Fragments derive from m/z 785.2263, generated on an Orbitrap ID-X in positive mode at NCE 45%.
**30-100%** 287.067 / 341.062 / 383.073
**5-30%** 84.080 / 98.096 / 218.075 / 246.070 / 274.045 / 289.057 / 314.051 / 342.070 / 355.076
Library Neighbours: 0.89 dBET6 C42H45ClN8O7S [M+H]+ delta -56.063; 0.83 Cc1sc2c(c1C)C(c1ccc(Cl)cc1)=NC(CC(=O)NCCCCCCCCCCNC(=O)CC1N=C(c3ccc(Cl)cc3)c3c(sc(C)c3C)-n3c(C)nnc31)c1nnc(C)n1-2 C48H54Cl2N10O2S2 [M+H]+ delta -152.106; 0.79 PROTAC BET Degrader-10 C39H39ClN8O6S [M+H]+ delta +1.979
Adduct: [M+H]+
Formula: C38H37ClN8O7S
Fragments: 246.070 C12H12N3OS+, 218.075 C11H12N3S+, 98.096 C6H12N+, 84.080 C5H10N+
Smiles: C(CCNC(=O)CC1N=C(c2ccc(Cl)cc2)c2c(sc(C)c2C)-n2c(C)nnc21)CNC(=O)COc1cccc2c1C(=O)N(C1CCC(=O)NC1=O)C2=O
Name: dBET1
